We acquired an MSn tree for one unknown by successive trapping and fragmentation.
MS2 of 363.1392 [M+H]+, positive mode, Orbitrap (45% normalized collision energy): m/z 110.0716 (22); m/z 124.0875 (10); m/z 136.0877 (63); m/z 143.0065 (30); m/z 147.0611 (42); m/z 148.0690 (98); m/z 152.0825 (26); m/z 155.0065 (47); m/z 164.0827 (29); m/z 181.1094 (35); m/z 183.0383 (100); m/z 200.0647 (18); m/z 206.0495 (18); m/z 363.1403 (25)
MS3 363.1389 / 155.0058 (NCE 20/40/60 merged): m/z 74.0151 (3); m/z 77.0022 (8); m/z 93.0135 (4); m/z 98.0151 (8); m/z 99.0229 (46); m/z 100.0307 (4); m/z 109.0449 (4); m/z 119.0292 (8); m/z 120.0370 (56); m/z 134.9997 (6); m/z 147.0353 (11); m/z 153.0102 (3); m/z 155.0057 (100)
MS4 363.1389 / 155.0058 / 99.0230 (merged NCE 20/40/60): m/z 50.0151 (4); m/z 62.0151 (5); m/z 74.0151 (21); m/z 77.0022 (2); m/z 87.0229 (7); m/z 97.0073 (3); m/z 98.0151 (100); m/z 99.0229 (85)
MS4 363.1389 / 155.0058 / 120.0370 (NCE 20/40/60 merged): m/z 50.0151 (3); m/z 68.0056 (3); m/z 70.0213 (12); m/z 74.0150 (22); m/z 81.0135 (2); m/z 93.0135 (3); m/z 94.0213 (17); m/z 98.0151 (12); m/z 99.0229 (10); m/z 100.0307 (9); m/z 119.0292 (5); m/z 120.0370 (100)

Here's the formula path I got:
C18H21ClFN4O+, minus C10H16N4O gives C8H5ClF+, minus ClFH2 gives C8H3+
C18H21ClFN4O+, minus C10H16N4O gives C8H5ClF+, minus Cl gives C8H5F+
Question: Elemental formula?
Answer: C18H20ClFN4O
Question: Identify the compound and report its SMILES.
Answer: Cc1nnc2n1CC(C(=O)NCC1(c3ccc(F)cc3Cl)CC1)CC2
